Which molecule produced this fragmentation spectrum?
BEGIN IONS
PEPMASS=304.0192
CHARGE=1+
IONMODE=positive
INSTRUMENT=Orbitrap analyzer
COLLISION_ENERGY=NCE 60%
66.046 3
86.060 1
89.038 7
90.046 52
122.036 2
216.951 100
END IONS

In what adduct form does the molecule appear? [M+H]+
Assigned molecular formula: C11H14INO
Candidate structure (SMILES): Ic1ccc(CN2CCOCC2)cc1
Compound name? 4-(4-Iodobenzyl)morpholine
